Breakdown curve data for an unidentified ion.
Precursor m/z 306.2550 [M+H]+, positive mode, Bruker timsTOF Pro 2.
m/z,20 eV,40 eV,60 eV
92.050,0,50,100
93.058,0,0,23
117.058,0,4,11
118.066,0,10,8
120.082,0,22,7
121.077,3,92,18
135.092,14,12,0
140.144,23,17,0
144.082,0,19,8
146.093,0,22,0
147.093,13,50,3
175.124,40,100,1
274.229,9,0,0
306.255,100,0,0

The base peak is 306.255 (C18H32N3O+) when the collision energy is low and 92.050 (C6H6N+) when it is high.
Question: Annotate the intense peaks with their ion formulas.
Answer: 175.124 C11H15N2+; 147.093 C9H11N2+; 144.082 C10H10N+; 140.144 C9H18N+; 135.092 C8H11N2+; 121.077 C7H9N2+; 120.082 C8H10N+; 118.066 C8H8N+
Question: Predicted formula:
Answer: C18H31N3O
Question: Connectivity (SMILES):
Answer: CCC(CC)(CNC1CCN(Cc2ccccn2)CC1)OC
